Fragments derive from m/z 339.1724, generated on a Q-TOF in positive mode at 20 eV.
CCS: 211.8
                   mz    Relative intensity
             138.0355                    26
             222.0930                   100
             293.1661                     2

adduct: [M+H]+
formula: C17H23FN2O4
fragments: 222.0930 C12H13FNO2+; 138.0355 C7H5FNO+
smiles: CC(C)CC(=O)Nc1ccc(C(=O)NC(C(=O)O)C(C)C)cc1F
